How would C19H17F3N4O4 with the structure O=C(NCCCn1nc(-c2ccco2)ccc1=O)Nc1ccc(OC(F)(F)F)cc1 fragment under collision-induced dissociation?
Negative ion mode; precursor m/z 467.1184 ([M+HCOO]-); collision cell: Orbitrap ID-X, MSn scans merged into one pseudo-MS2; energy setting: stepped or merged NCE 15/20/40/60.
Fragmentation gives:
mz = np.array([84.991,176.032,79.019,161.035,421.112,110.041,44.998,105.035])
intensity = np.array([1000,864,343,228,178,80,42,36])
